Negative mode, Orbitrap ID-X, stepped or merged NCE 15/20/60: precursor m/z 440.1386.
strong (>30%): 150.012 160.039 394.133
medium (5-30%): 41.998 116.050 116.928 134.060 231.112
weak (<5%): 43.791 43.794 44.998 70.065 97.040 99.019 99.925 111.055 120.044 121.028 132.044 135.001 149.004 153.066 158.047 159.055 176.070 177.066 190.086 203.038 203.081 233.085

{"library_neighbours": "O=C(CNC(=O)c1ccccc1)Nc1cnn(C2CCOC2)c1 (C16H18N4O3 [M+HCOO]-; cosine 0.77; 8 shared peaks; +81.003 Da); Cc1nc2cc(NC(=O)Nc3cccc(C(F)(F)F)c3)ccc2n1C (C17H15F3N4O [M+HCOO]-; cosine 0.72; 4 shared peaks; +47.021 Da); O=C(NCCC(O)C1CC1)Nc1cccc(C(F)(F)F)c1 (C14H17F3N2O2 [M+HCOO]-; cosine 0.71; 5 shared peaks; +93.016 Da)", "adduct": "[M+HCOO]-", "formula": "C20H21N5O2S", "smiles": "O=C(CNC(=O)c1ccccc1)NC1CCN(c2nc3cccnc3s2)CC1"}
